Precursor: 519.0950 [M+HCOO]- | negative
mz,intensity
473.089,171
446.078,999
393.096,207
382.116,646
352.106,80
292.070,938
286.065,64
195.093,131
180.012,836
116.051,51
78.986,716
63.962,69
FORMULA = C22H17F3N4O3S
FRAGMENTS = 446.078 C21H15F3N3O3S-, 180.012 C8H6NO2S-, 78.986 CH3O2S-
INSTRUMENT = Orbitrap ID-X
COLLISION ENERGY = 20% (normalized)
